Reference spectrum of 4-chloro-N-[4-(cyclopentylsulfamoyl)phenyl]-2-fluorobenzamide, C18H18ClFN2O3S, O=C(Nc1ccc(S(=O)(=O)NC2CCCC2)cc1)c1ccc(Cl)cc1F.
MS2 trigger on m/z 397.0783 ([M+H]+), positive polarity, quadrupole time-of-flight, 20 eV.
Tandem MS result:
# MAJOR
311.990, 329.017
# MINOR
248.028, 250.043
